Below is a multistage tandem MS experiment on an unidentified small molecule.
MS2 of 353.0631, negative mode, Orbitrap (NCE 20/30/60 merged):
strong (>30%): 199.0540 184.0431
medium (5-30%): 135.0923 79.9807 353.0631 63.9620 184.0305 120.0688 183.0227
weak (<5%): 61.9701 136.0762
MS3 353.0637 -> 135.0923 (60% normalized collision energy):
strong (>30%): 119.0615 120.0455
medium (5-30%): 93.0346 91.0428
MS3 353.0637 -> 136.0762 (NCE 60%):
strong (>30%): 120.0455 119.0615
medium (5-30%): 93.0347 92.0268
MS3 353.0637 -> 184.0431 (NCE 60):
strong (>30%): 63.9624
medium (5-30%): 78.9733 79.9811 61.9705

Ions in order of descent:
C15H17N2O4S2- -(C7H7NO2S)-> C8H10NO2S-
What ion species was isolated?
[M-H]-
Elemental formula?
C15H18N2O4S2
Structure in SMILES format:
CN(C)c1cccc(S(=O)(=O)NC(CC(=O)O)c2cccs2)c1
